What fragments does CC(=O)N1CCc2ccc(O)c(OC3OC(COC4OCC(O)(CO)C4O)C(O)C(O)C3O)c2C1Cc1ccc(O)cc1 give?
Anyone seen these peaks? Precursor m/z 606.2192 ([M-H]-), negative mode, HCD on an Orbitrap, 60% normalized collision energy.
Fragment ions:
312.122,0.32 241.086,0.14 206.082,0.10 205.074,0.07 177.043,0.03 162.056,1.00 135.045,0.07
